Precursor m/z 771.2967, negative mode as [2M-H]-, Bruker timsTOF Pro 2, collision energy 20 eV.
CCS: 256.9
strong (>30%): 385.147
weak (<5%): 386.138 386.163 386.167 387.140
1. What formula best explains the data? C18H22N6O2S
2. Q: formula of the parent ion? C36H43N12O4S2-
